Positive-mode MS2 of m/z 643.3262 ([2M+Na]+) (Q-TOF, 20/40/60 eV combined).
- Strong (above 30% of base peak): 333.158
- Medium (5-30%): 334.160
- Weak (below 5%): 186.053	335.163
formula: C19H22N2O2
fragments: 333.158 C19H22N2NaO2+; 186.053 C9H9NNaO2+
name: N-{[3-(hydroxymethyl)phenyl]methyl}-3-methyl-1,2,3,4-tetrahydroisoquinoline-2-carboxamide
smiles: CC1Cc2ccccc2CN1C(=O)NCc1cccc(CO)c1
